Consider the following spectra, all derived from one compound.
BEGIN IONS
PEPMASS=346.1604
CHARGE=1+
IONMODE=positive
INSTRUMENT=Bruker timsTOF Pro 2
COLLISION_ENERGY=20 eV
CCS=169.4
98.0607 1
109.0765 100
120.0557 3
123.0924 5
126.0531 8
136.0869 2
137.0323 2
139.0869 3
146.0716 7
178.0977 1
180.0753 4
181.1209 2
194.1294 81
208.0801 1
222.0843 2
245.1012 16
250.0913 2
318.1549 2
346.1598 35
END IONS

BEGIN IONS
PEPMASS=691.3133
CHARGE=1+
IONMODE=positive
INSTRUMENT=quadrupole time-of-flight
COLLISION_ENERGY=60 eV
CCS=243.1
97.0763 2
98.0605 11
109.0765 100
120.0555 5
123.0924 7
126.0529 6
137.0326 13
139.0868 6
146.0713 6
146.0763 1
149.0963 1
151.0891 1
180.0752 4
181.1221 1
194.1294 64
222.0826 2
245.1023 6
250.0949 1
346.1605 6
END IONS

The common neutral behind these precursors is 345.1531 from 346.1604 as [M+H]+; 345.1530 from 691.3133 as [2M+H]+.
{"formula": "C13H18F3N7O", "fragments": "from the [2M+H]+ precursor, 146.0713 C8H8N3+; 139.0868 C7H11N2O+; 120.0555 C6H6N3+; 109.0765 C6H9N2+; 98.0605 C5H8NO+", "name": "3-(3,5-dimethyl-1H-pyrazol-4-yl)-4-{[1-(2,2,2-trifluoroethyl)-1H-1,2,3,4-tetrazol-5-yl]methyl}morpholine", "smiles": "n1nc(CN2CCOCC2c2c(C)n[nH]c2C)n(CC(F)(F)F)n1"}
